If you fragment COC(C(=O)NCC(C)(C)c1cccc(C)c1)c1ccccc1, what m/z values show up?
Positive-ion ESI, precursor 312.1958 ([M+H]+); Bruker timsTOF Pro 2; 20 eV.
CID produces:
S (above 30% of base peak) at m/z 252.1758 [C18H22N+].
M (5-30%) at m/z 72.0819 [C4H10N+],106.0658 [C7H8N+],181.1021,280.1702 [C19H22NO+].
W (below 5%) at m/z 105.0705 [C8H9+],134.0609 [C8H8NO+],147.1174 [C11H15+].
